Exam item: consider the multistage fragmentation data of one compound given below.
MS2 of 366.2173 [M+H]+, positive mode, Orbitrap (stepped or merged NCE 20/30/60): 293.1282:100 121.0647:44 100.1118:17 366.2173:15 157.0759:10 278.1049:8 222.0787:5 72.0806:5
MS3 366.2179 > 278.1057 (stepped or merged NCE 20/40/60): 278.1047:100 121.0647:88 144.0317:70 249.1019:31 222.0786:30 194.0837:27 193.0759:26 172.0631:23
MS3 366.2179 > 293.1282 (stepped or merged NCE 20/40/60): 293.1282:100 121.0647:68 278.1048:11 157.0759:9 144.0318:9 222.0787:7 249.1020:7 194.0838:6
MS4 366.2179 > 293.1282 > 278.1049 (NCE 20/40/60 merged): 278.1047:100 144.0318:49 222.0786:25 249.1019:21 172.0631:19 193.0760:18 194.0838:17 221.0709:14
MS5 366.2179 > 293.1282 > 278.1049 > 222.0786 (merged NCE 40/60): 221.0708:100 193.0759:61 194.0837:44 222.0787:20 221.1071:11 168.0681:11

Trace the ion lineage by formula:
C22H28N3O2+ -(C5H14N)-> C17H14N2O2+
C22H28N3O2+ -(C4H11N)-> C18H17N2O2+ -(CH3)-> C17H14N2O2+ -(C3H4O)-> C14H10N2O+
What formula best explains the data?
C22H27N3O2
How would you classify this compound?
Diazanaphthalenes / Benzodiazines
Compound:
Caroverine
Putative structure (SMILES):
CCN(CC)CCn1c(=O)c(Cc2ccc(OC)cc2)nc2ccccc21
